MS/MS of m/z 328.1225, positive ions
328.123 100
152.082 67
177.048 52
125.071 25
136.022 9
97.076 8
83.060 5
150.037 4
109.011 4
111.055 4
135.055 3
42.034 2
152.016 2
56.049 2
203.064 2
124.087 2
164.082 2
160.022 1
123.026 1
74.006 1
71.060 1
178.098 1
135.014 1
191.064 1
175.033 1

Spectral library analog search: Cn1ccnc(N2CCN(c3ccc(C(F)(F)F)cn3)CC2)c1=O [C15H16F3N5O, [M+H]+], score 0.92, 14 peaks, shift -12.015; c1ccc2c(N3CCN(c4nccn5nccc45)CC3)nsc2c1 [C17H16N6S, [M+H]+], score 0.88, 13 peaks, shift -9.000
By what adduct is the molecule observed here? [M+H]+
Possible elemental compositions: C16H17N5OS (-0.5 ppm), C14H19FN3O3P (+1.3 ppm), C17H23Cl2NO (-1.4 ppm), C11H17F4N5S (+3.5 ppm); 25 CHNOPSFCl formulas within 5 ppm
What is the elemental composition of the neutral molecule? C16H17N5OS
Which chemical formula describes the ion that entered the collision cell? C16H18N5OS+
Interpreted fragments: 177.048 C9H9N2S+, 152.082 C7H10N3O+, 136.022 C7H6NS+, 135.055 C7H7N2O+, 111.055 C5H7N2O+, 83.060 C4H7N2+
Connectivity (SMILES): COc1nccnc1N1CCN(c2nsc3ccccc23)CC1
What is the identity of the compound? 3-[4-(3-methoxypyrazin-2-yl)piperazin-1-yl]-1,2-benzothiazole
Which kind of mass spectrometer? Orbitrap ID-X
Which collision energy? NCE 20/45/60 merged
